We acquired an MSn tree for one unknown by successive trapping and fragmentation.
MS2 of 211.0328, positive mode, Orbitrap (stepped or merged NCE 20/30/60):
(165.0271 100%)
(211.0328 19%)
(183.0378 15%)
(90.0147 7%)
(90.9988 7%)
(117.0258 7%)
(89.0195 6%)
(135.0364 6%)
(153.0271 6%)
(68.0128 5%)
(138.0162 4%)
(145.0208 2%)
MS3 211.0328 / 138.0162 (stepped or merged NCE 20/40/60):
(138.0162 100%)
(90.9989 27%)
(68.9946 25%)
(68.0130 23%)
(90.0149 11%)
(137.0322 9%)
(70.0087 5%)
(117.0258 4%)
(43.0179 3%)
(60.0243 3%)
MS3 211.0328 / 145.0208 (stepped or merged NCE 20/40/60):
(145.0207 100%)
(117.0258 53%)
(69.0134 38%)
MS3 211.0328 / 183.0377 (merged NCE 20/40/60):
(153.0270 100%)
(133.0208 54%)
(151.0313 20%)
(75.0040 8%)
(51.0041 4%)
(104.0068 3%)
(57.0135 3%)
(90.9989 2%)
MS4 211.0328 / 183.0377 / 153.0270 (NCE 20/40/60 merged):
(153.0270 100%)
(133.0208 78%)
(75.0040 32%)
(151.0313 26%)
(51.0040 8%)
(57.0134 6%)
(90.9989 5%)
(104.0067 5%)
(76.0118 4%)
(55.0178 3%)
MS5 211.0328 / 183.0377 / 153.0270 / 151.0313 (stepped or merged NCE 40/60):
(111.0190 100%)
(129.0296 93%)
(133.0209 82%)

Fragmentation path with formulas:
C6H6F3N2O3+, minus C2H3NO2 gives C4H3F3NO+
C6H6F3N2O3+, minus CH3FO2 gives C5H3F2N2O+
C6H6F3N2O3+, minus CO gives C5H6F3N2O2+, minus CH2O gives C4H4F3N2O+
- Selected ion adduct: [M+H]+
- Which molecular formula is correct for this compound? C6H5F3N2O3
- Best-matching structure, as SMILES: O=C(O)CN1N=C(C(F)(F)F)CC1=O
